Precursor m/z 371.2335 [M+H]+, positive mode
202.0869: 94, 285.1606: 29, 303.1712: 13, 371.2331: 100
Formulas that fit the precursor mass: C22H30N2O3 (+1.6 ppm), C18H34F3O2P (+3.7 ppm), C13H35N6O2PS (-4.7 ppm), C17H28F2N6O (-8.2 ppm), C19H31F5O (-8.9 ppm); 42 CHNOPSFCl formulas within 10 ppm
What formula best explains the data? C22H30N2O3
Compound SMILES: O=C1CCCN1Cc1ccc(C(=O)N2CCC(OC3CCCC3)CC2)cc1
Name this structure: 1-({4-[4-(cyclopentyloxy)piperidine-1-carbonyl]phenyl}methyl)pyrrolidin-2-one
Which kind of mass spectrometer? Bruker timsTOF Pro 2
Energy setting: 20 eV
Collision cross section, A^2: 203.7
